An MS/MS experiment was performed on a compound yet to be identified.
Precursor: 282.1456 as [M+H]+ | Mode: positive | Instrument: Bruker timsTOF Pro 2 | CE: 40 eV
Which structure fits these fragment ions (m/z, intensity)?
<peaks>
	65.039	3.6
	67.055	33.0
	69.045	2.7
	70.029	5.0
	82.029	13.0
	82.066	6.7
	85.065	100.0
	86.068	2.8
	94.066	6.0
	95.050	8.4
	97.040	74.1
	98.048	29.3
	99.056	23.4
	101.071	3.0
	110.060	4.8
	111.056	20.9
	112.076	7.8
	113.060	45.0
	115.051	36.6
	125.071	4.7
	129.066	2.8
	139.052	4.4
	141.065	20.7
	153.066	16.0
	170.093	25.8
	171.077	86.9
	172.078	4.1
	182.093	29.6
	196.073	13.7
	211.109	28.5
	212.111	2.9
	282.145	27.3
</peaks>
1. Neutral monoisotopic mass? 281.1376
2. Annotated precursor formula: C13H20N3O4+
3. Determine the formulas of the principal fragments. 113.060 C6H9O2+; 97.040 C4H5N2O+; 85.065 C5H9O+
4. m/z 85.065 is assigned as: C5H9O+
5. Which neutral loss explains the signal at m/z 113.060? C7H11N3O2
6. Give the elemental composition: C13H19N3O4
7. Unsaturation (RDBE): 6
8. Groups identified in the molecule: amide
9. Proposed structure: Cc1nnc(COC2CN(C(=O)C3CCCOC3)C2)o1
10. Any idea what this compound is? 2-methyl-5-({[1-(oxane-3-carbonyl)azetidin-3-yl]oxy}methyl)-1,3,4-oxadiazole
